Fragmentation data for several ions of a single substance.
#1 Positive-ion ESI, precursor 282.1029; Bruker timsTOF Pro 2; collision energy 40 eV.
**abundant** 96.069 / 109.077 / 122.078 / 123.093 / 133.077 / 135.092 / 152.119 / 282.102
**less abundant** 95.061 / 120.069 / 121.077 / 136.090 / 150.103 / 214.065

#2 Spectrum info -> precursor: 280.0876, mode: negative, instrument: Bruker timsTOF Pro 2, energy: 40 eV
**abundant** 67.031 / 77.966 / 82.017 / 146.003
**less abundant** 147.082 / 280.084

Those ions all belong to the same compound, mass 281.0956 from 282.1029 as [M+H]+, 281.0949 from 280.0876 as [M-H]-.
1. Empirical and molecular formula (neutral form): C11H15N5O2S
2. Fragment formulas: from the [M-H]- precursor, 146.003 C3H4N3O2S-, 77.966 NO2S-, 67.031 C3H3N2-
3. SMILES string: Cc1cn2c(n1)CCC(NS(=O)(=O)c1c[nH]cn1)C2
